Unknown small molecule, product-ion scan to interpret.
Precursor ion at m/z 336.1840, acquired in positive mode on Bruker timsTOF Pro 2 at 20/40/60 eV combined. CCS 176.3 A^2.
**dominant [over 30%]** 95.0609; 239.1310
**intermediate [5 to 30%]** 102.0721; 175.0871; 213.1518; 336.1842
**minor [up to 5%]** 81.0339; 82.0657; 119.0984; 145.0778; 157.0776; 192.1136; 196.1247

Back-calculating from [M+H]+, 336.1840 - 1.0073 yields a neutral mass of 335.1767 Da.
Taking C16H22FN5O2 from the 27 candidates at 10 ppm (+2.9 ppm error, RDBE 8).
How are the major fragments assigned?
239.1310 C11H16FN4O+, loss of C5H7NO
213.1518 C10H18FN4+, loss of C6H5NO2
175.0871 C10H11N2O+, loss of C6H12FN3O
157.0776 C7H10FN2O+, loss of C9H13N3O
102.0721 C5H9FN+, loss of C11H14N4O2
95.0609 C5H7N2+, loss of C11H16FN3O2
Here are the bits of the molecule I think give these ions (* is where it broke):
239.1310 *C(=O)NCC1CC(F)CN1Cc1ccnn1C
213.1518 *NCC1CC(F)CN1Cc1ccnn1C
157.0776 *CN1CC(F)CC1CNC(*)=O
95.0609 *Cc1ccnn1C
Compound: 3-{[(2S,4S)-4-fluoro-1-[(1-methyl-1H-pyrazol-5-yl)methyl]pyrrolidin-2-yl]methyl}-1-[(furan-3-yl)methyl]urea. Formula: C16H22FN5O2. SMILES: Cn1nccc1CN1CC(F)CC1CNC(=O)NCc1ccoc1.
